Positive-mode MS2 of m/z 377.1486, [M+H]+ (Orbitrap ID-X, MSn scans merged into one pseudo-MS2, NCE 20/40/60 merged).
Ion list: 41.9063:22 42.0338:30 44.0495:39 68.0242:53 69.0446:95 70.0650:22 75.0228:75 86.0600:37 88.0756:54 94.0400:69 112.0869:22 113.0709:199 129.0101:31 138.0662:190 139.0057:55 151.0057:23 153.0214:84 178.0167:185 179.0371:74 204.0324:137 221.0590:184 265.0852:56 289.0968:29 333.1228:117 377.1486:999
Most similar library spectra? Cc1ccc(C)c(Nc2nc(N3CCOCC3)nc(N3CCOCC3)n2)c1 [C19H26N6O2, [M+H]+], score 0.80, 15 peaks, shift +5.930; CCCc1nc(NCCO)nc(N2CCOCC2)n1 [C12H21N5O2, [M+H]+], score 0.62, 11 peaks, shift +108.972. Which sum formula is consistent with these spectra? C17H21ClN6O2. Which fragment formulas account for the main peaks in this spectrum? 333.1228 C15H18ClN6O+; 88.0756 C4H10NO+; 86.0600 C4H8NO+; 75.0228 C6H3+; 44.0495 C2H6N+; 42.0338 C2H4N+. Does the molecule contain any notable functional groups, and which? aniline nitrogen, benzene ring, morpholine, aryl chloride. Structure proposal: Clc1ccccc1Nc1nc(N2CCOCC2)nc(N2CCOCC2)n1.
